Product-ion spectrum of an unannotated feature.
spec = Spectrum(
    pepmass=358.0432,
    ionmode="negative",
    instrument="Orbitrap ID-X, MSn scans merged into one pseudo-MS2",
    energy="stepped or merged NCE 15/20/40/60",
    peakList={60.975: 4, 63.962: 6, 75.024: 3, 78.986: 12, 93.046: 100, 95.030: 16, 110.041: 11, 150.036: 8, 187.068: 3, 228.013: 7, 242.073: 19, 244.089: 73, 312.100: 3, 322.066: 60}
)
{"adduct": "[M+Cl]-", "formula": "C14H14FN3O3S", "smiles": "CS(=O)(=O)N(CC(=O)Nc1cccnc1)c1cccc(F)c1"}
